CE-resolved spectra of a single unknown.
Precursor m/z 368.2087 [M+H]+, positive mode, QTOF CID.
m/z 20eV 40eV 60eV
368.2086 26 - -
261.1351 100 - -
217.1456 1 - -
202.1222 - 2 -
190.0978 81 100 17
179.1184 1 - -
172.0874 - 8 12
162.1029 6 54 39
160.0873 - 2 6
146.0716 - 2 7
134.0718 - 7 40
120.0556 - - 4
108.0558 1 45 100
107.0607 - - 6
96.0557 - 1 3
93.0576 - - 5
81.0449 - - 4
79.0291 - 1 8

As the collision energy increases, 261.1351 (C13H17N4O2+) gives way to 108.0558 (C5H6N3+) as the dominant ion.
formula: C20H25N5O2
smiles: Cc1ccc(NC(=O)CN(C)C(=O)C2CCN(c3cnccn3)CC2)cc1
